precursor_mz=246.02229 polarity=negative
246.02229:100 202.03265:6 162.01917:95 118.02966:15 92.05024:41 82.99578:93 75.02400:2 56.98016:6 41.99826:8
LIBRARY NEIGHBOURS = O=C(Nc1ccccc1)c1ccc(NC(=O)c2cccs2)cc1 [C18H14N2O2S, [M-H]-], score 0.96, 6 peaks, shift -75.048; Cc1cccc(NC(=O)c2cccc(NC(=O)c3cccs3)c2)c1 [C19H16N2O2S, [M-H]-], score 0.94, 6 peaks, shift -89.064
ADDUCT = [M-H]-
FORMULA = C12H9NO3S
PRECURSOR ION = C12H8NO3S-
SMILES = C(=O)(Nc1ccc(C(=O)O)cc1)c1cccs1
INSTRUMENT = Orbitrap ID-X
COLLISION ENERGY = stepped or merged NCE 20/30/60
